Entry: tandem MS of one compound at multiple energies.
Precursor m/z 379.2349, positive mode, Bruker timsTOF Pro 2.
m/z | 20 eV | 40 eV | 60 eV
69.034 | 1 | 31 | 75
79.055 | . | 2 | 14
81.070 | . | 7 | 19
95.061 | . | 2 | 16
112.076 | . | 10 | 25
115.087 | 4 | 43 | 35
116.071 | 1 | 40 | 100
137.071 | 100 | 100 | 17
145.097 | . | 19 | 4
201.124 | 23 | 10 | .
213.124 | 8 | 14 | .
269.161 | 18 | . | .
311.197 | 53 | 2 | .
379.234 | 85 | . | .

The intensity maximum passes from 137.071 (C7H9N2O+) at low energy to 116.071 (C5H10NO2+) at high energy.
ADDUCT	[M+H]+
FRAGMENTS	311.197 C16H27N2O4+; 269.161 C12H21N4O3+; 213.124 C10H17N2O3+; 201.124 C9H17N2O3+; 145.097 C6H13N2O2+; 137.071 C7H9N2O+; 116.071 C5H10NO2+; 115.087 C5H11N2O+
FORMULA	C19H30N4O4
SMILES	COCC(=O)N1CCN(C(=O)CC(C)n2cccn2)CCC12CCOCC2
